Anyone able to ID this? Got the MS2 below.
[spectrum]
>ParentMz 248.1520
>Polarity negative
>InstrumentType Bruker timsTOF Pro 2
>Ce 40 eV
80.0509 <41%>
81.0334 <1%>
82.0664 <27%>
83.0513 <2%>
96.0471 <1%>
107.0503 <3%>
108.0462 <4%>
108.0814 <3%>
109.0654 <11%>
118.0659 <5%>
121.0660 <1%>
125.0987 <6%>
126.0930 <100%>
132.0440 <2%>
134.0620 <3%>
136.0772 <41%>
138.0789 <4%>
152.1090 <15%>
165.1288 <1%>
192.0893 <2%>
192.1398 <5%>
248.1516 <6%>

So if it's [M-H]-, the molecule itself is 248.1520 + 1.0073 = 249.1593 Da.
My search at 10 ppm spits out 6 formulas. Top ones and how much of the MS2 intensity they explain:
C12H19N5O +1.3 ppm, 100%
C9H20FN5O2 -3.3 ppm, 96%
C10H24N3O2P -5.4 ppm, 79%
Given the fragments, C12H19N5O is the most plausible formula (+1.3 ppm; RDBE 6).
Fragments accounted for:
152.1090 C9H14NO-, loss of C3H4N4
136.0772 C8H10NO-, loss of C4H8N4
126.0930 C7H12NO-, loss of C5H6N4
125.0987 C8H13O-, loss of C4H5N5
109.0654 C7H9O-, loss of C5H9N5
82.0664 C5H8N-, loss of C7H10N4O
80.0509 C5H6N-, loss of C7H12N4O
Substructures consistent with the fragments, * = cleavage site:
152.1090 *CCN(*)C(=O)C1CC(C)(C)C1
136.0772 *CN(*)C(=O)C1CC(C)(C)C1
126.0930 *N(*)C(=O)C1CC(C)(C)C1
109.0654 *C(=O)C1CC(C)(C)C1
Solution: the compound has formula C12H19N5O and SMILES C1CC(c2nnn[nH]2)N(C(=O)C2CC(C)(C)C2)C1.
